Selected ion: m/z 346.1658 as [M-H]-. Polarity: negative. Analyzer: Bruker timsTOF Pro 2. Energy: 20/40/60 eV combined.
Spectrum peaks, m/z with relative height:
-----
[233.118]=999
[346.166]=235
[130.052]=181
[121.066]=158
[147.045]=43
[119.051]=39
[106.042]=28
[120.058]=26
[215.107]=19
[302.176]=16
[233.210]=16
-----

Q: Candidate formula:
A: C19H25NO5
Q: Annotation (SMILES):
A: O=C(O)C1COCCN1C(=O)CCc1cccc(OC2CCCC2)c1
